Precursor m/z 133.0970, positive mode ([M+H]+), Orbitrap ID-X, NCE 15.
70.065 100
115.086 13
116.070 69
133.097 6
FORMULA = C5H12N2O2
NEUTRAL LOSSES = H3N (ammonia) to 116.070; H2O (water) to 115.086
NP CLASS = Amino acids and Peptides; Small peptides
NAME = D-ornithine
SMILES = NCCCC(N)C(=O)O
